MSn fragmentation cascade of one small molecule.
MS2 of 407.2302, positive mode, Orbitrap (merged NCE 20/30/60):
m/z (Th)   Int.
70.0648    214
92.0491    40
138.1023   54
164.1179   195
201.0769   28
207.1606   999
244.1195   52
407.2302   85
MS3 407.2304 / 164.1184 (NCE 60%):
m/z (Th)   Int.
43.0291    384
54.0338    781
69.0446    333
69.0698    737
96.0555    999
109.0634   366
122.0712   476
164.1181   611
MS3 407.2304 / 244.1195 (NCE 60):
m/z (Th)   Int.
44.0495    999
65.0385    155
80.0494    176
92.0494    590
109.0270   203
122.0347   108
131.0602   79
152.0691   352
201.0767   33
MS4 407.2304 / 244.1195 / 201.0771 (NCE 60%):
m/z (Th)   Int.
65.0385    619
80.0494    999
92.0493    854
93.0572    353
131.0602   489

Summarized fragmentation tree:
C21H27N8O+, minus C12H13N5O gives C9H14N3+
C21H27N8O+, minus C9H13N3 gives C12H14N5O+, minus C2H5N gives C10H9N4O+
ADDUCT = [M+H]+
FORMULA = C21H26N8O
SMILES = CC1c2nnc(C3CCCC3)n2CCN1C(=O)Nc1ccn(Cc2ccncc2)n1
